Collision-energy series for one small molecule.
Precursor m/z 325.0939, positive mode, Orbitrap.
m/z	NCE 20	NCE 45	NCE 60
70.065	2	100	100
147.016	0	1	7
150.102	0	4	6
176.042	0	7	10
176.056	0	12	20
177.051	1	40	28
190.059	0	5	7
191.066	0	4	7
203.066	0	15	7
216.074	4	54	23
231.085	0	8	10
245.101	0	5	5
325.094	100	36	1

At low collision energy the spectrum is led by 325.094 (C11H16F3N4O2S+); at high energy, 70.065 (C4H8N+) takes over.
Identify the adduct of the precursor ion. [M+H]+
Identify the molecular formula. C11H15F3N4O2S
Inferred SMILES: CN(C1CCN(c2cc(C(F)(F)F)ncn2)C1)S(C)(=O)=O
